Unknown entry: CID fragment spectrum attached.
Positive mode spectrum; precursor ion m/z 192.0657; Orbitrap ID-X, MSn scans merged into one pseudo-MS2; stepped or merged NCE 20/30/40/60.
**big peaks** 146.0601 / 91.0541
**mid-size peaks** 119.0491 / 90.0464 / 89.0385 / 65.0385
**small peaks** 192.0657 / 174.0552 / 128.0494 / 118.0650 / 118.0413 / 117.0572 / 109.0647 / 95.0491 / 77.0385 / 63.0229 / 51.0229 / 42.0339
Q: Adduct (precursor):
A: [M+H]+
Q: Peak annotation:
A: 146.0601 C9H8NO+, 119.0491 C8H7O+, 118.0650 C8H8N+, 118.0413 C8H6O+, 117.0572 C8H7N+, 91.0541 C7H7+, 90.0464 C7H6+, 89.0385 C7H5+
Q: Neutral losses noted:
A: CH2O2 (formic acid (or H2O + CO)) to 146.0601
Q: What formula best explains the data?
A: C10H9NO3
Q: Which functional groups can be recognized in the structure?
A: carboxylic acid, lactam, benzene ring
Q: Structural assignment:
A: C1(=O)c2ccccc2CN1CC(=O)O
